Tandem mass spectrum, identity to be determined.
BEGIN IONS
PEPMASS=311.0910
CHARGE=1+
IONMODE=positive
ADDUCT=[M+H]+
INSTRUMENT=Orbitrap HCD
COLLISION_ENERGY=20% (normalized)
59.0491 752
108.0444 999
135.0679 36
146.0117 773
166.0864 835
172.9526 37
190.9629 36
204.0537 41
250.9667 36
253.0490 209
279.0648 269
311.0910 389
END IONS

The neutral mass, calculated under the [M+H]+ assumption, is 311.0910 - 1.0073 = 310.0837 Da.
Mass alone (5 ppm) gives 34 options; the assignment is C13H15ClN4O3, error +1.5 ppm, RDBE 8.
Interpreting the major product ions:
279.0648 C12H12ClN4O2+, loss of methanol (CH4O)
253.0490 C10H10ClN4O2+, loss of C3H6O
166.0864 C9H12NO2+, loss of C4H4ClN3O
146.0117 C4H5ClN3O+, loss of C9H11NO2
108.0444 C6H6NO+, loss of C7H10ClN3O2
59.0491 C3H7O+, loss of C10H9ClN4O2
Everything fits COCCOc1ccc(CNc2cn[nH]c(=O)c2Cl)cn1, a C13H15ClN4O3 molecule.
